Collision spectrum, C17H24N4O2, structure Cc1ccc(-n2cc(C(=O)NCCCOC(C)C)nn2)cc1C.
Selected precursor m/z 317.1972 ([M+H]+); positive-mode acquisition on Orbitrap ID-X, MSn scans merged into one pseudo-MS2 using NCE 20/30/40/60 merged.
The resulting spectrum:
91.0540, 19 C7H7+; 115.0540, 23; 117.0571, 4; 117.0697, 17; 130.0649, 6; 131.0727, 6; 143.0727, 9; 144.0805, 34; 146.0962, 8; 172.0755, 100; 181.1446, 6; 257.1395, 16 C14H17N4O+
